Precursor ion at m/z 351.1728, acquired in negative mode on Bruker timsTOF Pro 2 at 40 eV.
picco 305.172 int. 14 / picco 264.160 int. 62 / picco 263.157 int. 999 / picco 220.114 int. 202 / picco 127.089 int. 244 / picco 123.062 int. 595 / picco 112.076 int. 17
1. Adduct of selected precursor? [M+HCOO]-
2. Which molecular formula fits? C17H23FN2O2
3. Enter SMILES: CC(=O)N1CCC(C)(C(=O)NCCc2ccc(F)cc2C)C1
